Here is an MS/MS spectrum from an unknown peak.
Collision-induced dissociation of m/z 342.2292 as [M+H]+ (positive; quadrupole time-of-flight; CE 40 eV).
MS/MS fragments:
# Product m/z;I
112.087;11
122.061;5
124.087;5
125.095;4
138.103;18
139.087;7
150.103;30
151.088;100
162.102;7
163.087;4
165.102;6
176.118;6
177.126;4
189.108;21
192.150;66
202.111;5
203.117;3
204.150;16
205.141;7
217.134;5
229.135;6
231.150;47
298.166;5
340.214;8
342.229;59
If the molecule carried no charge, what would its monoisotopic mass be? 341.2216. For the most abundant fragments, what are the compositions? 231.150 C14H19N2O+, 204.150 C12H18N3+, 192.150 C11H18N3+, 162.102 C9H12N3+, 151.088 C8H11N2O+, 150.103 C8H12N3+, 138.103 C7H12N3+, 112.087 C5H10N3+. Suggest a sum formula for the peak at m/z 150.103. C8H12N3+. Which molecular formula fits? C19H27N5O. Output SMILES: Cc1cc(CO)cc(N2CC(c3nc(C(C)C)n[nH]3)C(C3CC3)C2)n1.
